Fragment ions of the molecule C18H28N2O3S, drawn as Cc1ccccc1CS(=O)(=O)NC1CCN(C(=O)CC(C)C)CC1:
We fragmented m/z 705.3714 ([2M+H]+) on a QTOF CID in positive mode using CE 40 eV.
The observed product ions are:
289.227 52
269.131 7 C13H21N2O2S+
185.165 4 C10H21N2O+
183.150 5 C10H19N2O+
105.071 100 C8H9+
Ion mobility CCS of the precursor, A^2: 254.6
